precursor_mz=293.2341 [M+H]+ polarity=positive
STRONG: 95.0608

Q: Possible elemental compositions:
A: C16H28N4O (+1.8 ppm), C13H29FN4O2 (-2.2 ppm), C13H32N4OS (-9.8 ppm); 7 CHNOPSFCl formulas within 10 ppm
Q: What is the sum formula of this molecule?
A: C16H28N4O
Q: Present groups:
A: urea; piperidine; imidazole
Q: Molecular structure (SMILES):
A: CC(C)CCC1CCCCN1C(=O)NCc1nccn1C
Q: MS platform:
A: Bruker timsTOF Pro 2
Q: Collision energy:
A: 60 eV
Q: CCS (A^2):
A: 177.9
